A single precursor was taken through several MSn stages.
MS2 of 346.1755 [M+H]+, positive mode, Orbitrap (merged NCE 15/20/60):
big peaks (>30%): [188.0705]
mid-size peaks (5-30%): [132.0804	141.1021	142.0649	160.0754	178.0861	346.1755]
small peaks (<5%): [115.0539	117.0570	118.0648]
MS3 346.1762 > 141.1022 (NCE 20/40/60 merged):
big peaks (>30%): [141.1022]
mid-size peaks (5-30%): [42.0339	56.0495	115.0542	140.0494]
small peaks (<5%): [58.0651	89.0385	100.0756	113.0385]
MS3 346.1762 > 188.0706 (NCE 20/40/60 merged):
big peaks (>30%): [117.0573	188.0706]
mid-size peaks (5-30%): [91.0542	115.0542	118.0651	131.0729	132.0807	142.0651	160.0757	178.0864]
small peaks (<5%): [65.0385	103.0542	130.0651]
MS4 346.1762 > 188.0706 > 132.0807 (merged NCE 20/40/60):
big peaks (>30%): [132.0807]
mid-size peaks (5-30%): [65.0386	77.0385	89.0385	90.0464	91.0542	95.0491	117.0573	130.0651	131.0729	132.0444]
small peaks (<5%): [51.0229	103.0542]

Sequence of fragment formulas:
C18H24N3O4+ -(C11H11NO3)-> C7H13N2O+
C18H24N3O4+ -(C7H14N2O2)-> C11H10NO2+ -(C2O2)-> C9H10N+
Which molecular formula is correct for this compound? C18H23N3O4. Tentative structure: c1(C(=O)N2CCOC(CNC(C)=O)C2)ccc2c(c1)CCC(=O)N2C.
